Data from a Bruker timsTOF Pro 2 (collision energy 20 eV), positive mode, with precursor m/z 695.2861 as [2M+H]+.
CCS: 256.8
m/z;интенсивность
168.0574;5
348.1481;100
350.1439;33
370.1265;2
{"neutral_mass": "347.1401", "formula": "C18H22ClN3O2", "smiles": "Cc1noc(C)c1CCCNC(=O)NC1CC1c1cccc(Cl)c1"}
